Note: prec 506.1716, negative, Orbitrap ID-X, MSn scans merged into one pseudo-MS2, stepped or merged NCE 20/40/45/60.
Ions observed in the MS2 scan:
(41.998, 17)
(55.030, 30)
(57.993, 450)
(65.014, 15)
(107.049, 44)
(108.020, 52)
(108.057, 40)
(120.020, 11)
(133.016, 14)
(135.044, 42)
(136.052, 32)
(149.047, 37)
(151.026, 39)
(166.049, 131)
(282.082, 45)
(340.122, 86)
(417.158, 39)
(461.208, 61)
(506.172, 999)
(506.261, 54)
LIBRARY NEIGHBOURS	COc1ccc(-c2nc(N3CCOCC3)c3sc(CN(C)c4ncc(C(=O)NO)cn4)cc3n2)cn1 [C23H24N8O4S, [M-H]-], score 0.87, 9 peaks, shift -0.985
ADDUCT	[M-H]-
NEUTRAL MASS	507.1801
FORMULA	C23H25N9O3S
SMILES	ONC(=O)c1cnc(N(C)Cc2cc3nc(-c4ccc(NC)nc4)nc(N4CCOCC4)c3s2)nc1
